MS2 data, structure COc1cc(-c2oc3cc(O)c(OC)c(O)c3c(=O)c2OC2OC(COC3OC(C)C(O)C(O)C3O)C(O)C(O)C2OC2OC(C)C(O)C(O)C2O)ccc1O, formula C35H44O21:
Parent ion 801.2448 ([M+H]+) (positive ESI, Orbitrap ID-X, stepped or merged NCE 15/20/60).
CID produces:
[71.0489; 8 (C4H7O+) / 85.0281; 7 (C4H5O2+) / 129.0543; 8 (C6H9O3+) / 147.0649; 4 (C6H11O4+) / 317.0298; 5 / 332.0529; 43 (C16H12O8+) / 347.0764; 100 (C17H15O8+) / 509.1296; 5 (C23H25O13+)]
